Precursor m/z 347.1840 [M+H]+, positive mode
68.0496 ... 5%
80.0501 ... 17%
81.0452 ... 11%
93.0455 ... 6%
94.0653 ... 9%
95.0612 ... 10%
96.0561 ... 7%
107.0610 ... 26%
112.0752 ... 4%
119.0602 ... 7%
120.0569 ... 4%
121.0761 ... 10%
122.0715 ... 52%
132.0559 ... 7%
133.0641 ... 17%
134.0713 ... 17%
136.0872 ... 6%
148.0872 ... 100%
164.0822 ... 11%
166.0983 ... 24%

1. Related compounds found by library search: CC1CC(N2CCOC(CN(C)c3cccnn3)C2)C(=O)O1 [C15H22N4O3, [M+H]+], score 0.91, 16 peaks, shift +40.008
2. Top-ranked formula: C16H22N6O3
3. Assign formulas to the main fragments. 166.0983 C8H12N3O+; 164.0822 C8H10N3O+; 148.0872 C8H10N3+; 134.0713 C7H8N3+; 122.0715 C6H8N3+; 107.0610 C6H7N2+; 81.0452 C4H5N2+; 80.0501 C5H6N+
4. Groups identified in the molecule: amide, tertiary amine, morpholine
5. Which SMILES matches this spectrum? Cc1cc(NC(=O)CN2CCOC(CN(C)c3cccnn3)C2)no1
6. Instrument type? Bruker timsTOF Pro 2
7. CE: 60 eV
8. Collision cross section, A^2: 178.7
